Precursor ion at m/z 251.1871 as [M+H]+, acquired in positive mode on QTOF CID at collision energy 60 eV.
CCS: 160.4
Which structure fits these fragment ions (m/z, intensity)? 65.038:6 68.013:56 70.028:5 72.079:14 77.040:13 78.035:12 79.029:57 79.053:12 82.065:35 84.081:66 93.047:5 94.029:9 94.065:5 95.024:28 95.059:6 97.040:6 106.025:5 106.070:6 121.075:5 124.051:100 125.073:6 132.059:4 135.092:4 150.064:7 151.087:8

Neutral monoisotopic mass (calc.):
250.1794
Molecular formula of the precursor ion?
C13H23N4O+
Which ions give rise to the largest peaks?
124.051 C5H6N3O+, 95.024 C4H3N2O+, 84.081 C5H10N+, 82.065 C5H8N+, 79.029 C4H3N2+
Which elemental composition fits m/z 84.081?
C5H10N+
To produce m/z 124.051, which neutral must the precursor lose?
C8H17N
So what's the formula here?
C13H22N4O
Equivalents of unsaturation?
5
Functional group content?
tertiary amine, aniline nitrogen, pyrrolidine, pyrimidine
In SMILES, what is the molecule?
CCOc1cc(N2CCC(N(C)C)C2C)ncn1
